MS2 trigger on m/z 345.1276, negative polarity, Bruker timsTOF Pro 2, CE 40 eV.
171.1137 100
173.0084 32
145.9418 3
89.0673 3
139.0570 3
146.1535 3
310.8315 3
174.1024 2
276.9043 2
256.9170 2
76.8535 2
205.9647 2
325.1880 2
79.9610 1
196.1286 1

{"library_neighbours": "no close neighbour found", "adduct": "[M-H]-", "candidate_formulas": "C18H22N2O3S (-0.7 ppm), C10H26N4O5S2 (+1.2 ppm), C15H23FN2O4S (-4.0 ppm), C14H23F4O3P (+8.0 ppm), C13H20ClFN6O2 (+8.2 ppm); 77 CHNOPSFCl formulas within 10 ppm", "formula": "C18H22N2O3S", "smiles": "CN(CC(=O)O)C1CCN(C(=O)Cc2csc3ccccc23)CC1", "name": "2-({1-[2-(1-benzothiophen-3-yl)acetyl]piperidin-4-yl}(methyl)amino)acetic acid"}
